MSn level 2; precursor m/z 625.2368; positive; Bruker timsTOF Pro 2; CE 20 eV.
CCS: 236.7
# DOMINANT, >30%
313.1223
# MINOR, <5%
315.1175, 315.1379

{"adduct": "[2M+H]+", "formula": "C14H20N2O4S", "rdbe": "6"}
